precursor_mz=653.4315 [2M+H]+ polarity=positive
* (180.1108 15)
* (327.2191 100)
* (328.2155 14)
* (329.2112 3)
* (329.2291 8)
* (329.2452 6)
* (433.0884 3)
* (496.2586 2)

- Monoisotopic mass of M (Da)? 326.2107
- From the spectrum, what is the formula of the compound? C19H26N4O
- Structure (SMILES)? C1CN(c2ccccc2)CC(CC)N1C(=O)c1ccn(C(C)C)n1
- Instrument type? Bruker timsTOF Pro 2
- Which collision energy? 40 eV
- CCS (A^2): 257.8
